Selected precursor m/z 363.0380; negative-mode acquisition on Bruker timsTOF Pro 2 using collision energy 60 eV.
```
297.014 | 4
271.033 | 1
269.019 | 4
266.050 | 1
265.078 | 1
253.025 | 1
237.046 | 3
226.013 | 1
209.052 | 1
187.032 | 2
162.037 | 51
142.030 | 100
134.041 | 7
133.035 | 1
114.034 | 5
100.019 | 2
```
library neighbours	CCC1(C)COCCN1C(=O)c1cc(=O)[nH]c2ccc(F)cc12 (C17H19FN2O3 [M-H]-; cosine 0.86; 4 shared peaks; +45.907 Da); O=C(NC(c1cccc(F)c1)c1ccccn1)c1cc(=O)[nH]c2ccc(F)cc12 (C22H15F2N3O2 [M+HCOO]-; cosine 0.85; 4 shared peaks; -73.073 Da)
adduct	[M-H]-
candidate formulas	C17H11ClF6 (-0.2 ppm), C17H14ClFN2O2S (+1.2 ppm), C8H10F5N6O3P (-5.3 ppm), C17H9ClN6O2 (-6.2 ppm); 162 CHNOPSFCl formulas within 10 ppm
formula	C17H14ClFN2O2S
precursor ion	C17H13ClFN2O2S-
fragments	297.014 C15H6FN2O2S-, 269.019 C14H6FN2OS-, 162.037 C9H5FNO-, 142.030 C9H4NO-, 134.041 C8H5FN-, 114.034 C8H4N-
smiles	O=c1cc(C(=O)N(CC)Cc2ccc(Cl)s2)c2cc(F)ccc2[nH]1
